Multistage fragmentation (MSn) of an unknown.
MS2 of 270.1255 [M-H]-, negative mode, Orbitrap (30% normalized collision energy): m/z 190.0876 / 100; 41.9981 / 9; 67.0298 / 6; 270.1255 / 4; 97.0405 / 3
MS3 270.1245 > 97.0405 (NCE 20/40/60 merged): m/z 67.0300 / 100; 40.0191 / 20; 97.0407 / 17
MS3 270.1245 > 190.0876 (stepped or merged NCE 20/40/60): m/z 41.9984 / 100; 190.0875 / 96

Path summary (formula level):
C15H16N3O2- -(C4H4N2)-> C11H12NO2-
What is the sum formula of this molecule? C15H17N3O2. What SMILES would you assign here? CC1(C)COc2ccc(C(=O)NCc3ccn[nH]3)cc21.
